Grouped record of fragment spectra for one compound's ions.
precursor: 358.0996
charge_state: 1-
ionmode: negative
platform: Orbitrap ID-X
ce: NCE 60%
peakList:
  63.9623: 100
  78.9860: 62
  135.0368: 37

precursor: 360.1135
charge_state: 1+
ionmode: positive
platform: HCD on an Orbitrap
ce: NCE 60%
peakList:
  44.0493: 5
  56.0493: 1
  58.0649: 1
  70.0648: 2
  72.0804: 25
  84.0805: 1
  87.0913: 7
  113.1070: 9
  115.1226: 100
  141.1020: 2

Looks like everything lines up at 359.1069 from 358.0996 as [M-H]-, 359.1062 from 360.1135 as [M+H]+ neutral.
Q: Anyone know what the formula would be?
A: C15H22ClN3O3S
Q: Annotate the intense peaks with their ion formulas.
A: from the [M+H]+ precursor, 115.1226 C6H15N2+; 113.1070 C6H13N2+; 87.0913 C4H11N2+; 72.0804 C4H10N+; 44.0493 C2H6N+
Q: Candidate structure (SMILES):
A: CCN1CCN(C(=O)NCCS(=O)(=O)c2ccc(Cl)cc2)CC1
